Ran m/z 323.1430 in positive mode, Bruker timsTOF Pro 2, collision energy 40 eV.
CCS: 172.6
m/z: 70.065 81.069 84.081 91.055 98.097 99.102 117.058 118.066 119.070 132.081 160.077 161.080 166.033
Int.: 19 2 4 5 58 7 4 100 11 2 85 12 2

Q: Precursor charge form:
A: [M+H]+
Q: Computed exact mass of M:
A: 322.1351
Q: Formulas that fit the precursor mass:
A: C24H18O (-0.1 ppm), C16H22N2O3S (+1.9 ppm), C12H24ClN4O2P (+9.9 ppm); 44 CHNOPSFCl formulas within 10 ppm
Q: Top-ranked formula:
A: C16H22N2O3S
Q: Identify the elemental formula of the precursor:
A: C16H23N2O3S+
Q: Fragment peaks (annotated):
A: 160.077 C10H10NO+, 118.066 C8H8N+, 117.058 C8H7N+, 98.097 C6H12N+, 91.055 C7H7+, 84.081 C5H10N+, 70.065 C4H8N+
Q: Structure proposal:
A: CC(=O)N1CCc2ccc(S(=O)(=O)N3CCCCCC3)cc21
Q: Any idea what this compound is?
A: 1-[6-(azepane-1-sulfonyl)-2,3-dihydro-1H-indol-1-yl]ethan-1-one
